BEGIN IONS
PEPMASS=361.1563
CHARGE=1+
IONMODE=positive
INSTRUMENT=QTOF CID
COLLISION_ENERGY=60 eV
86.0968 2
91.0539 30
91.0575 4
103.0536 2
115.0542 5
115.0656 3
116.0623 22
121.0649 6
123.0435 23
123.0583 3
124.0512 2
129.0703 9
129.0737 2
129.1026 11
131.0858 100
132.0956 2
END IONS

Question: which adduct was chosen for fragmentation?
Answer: [M+Na]+
Question: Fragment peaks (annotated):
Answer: 131.0858 C10H11+, 129.1026 C6H13N2O+, 129.0703 C10H9+, 116.0623 C9H8+, 91.0539 C7H7+
Question: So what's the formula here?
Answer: C17H26N2O3S
Question: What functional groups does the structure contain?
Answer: sulfone, urea, benzene ring
Question: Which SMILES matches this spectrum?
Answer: CCN(C(=O)NCc1ccc2c(c1)CCC2)C(C)CS(C)(=O)=O
